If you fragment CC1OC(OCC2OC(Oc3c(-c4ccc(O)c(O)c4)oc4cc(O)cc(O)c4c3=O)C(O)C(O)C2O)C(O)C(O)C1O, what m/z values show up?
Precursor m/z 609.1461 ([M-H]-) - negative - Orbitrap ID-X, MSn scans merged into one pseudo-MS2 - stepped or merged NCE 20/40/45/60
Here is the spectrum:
strong (>30%): 300.0259 271.0235
medium (5-30%): 255.0288 301.0337 243.0288 151.0036 199.0396 227.0343 107.0139 108.0217 148.0166 609.1442
